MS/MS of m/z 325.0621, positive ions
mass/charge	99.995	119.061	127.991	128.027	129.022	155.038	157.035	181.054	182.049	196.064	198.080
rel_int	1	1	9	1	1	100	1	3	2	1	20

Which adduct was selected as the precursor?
[M+H]+
Possible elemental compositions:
C14H14Cl2N4O (+1.1 ppm), C8H15ClF2N2O7 (+3.8 ppm), C9H14Cl2F4N4 (+5.1 ppm), C12H12N4O5S (+6.1 ppm), C10H14F2N4O2S2 (+6.8 ppm); 101 CHNOPSFCl formulas within 10 ppm
Formula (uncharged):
C14H14Cl2N4O
Main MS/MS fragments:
198.080 C9H13ClN3+, 155.038 C7H8ClN2+, 127.991 C5H3ClNO+
Which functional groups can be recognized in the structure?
amide; pyridine; piperazine; aryl chloride
What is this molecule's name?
1-(4-chloro-1H-pyrrole-2-carbonyl)-4-(3-chloropyridin-2-yl)piperazine
Suggested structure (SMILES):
O=C(c1cc(Cl)c[nH]1)N1CCN(c2ncccc2Cl)CC1
Instrument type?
Bruker timsTOF Pro 2
Which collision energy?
40 eV
Collision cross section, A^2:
169.0
